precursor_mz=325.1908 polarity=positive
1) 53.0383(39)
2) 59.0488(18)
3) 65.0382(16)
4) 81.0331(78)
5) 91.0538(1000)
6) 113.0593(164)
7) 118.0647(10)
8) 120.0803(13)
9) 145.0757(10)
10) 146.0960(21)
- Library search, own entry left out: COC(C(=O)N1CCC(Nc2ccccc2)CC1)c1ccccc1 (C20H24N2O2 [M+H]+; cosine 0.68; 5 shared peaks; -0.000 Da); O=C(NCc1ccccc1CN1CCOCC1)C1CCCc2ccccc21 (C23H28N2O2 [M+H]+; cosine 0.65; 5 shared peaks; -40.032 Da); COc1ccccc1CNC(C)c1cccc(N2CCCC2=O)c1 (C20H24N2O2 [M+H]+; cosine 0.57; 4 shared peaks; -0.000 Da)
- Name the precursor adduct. [M+H]+
- State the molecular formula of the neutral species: C20H24N2O2
- Formula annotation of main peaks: 113.0593 C6H9O2+, 91.0538 C7H7+, 81.0331 C5H5O+, 53.0383 C4H5+
- Loss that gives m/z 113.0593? C14H16N2
- Is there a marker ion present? 91.0538 = benzyl/tropylium
- Elucidated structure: COC(=O)C1(Nc2ccccc2)CCN(Cc2ccccc2)CC1
- Instrument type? Orbitrap ID-X
- Which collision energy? NCE 60
